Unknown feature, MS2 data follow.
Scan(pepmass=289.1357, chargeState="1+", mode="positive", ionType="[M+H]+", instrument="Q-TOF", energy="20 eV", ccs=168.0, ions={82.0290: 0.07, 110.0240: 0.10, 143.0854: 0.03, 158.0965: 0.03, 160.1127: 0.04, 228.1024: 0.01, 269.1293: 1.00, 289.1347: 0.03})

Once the [M+H]+ adduct is accounted for, M = 289.1357 - 1.0073 = 288.1284 Da.
Elemental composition C16H17FN2O2 (+3.5 ppm, RDBE 9), picked from 28 formulas within 10 ppm.
Major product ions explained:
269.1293 C16H17N2O2+, loss of hydrogen fluoride (FH)
158.0965 C11H12N+, loss of C5H6FNO2
110.0240 C5H4NO2+, loss of C11H14FN
82.0290 C4H4NO+, loss of C12H14FNO
Rough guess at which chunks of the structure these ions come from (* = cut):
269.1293 *C1(c2ccccc2C)CCN(C(=O)c2cc(C)no2)C1
158.0965 *N1CCC(*)(c2ccccc2C)C1
110.0240 *C(=O)c1cc(C)no1
82.0290 *c1cc(C)no1
Spectrum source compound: Cc1cc(C(=O)N2CCC(F)(c3ccccc3C)C2)on1, C16H17FN2O2.
